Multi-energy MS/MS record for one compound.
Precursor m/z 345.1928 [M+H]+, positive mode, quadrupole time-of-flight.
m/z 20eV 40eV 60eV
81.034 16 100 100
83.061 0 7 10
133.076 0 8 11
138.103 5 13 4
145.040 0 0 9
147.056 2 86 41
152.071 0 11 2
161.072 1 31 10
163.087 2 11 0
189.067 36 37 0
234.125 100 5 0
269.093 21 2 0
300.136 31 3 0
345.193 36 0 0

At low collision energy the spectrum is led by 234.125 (C12H16N3O2+); at high energy, 81.034 (C5H5O+) takes over.
Which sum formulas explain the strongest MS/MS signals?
300.136 C16H18N3O3+; 269.093 C15H13N2O3+; 234.125 C12H16N3O2+; 189.067 C10H9N2O2+; 163.087 C9H11N2O+; 161.072 C9H9N2O+; 152.071 C8H10NO2+; 147.056 C8H7N2O+
Proposed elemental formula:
C18H24N4O3
What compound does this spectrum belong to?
(2S,3S)-1-ethyl-N-[(furan-2-yl)methyl]-N-methyl-2-(1-methyl-1H-pyrazol-5-yl)-6-oxopiperidine-3-carboxamide
SMILES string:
C1(=O)CCC(C(=O)N(C)Cc2ccco2)C(c2ccnn2C)N1CC
